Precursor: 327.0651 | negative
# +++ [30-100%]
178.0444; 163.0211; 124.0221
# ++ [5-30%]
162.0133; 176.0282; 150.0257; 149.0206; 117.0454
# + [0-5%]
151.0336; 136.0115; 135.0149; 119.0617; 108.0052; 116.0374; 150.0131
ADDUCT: [M-H]-
FORMULA: C12H11F3N6S
FRAGMENTS: 178.0444 C8H8N3S-, 176.0282 C8H6N3S-, 162.0133 C7H4N3S-, 151.0336 C7H7N2S-, 136.0115 C3HF3N3-
SMILES: Cc1sc2ncnc(NCc3nc(C(F)(F)F)n[nH]3)c2c1C
INSTRUMENT: Bruker timsTOF Pro 2
COLLISION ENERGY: 60 eV
CCS: 245.7
